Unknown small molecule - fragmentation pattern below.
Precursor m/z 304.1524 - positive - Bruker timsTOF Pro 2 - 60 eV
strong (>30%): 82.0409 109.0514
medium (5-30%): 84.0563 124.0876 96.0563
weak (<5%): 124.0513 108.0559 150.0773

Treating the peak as [M+H]+ leaves a neutral of 304.1524 - 1.0073 = 303.1451 Da.
formula_candidates=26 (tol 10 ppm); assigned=C13H17N7O2; error=+2.5 ppm; rdbe=9
What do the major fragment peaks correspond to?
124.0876 C6H10N3+, loss of C7H8N4O2
96.0563 C4H6N3+, loss of C9H12N4O2
84.0563 C3H6N3+, loss of C10H12N4O2
82.0409 C3H4N3+, loss of C10H14N4O2
Possible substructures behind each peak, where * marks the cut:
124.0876 *Cc1ncnn1CCC
With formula C13H17N7O2, the structure that explains the spectrum is CCCn1ncnc1Cn1cnc2c1c(=O)n(C)c(=O)n2C.
